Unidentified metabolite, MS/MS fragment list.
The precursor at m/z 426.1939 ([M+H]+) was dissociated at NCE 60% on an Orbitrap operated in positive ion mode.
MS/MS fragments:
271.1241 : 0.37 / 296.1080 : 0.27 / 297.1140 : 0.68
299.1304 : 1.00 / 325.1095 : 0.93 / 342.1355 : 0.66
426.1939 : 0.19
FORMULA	C25H23N5O2
SMILES	O=C(NC1CCOCC1)c1ccc(-c2cc(-c3cn[nH]c3-c3ccccn3)ccn2)cc1
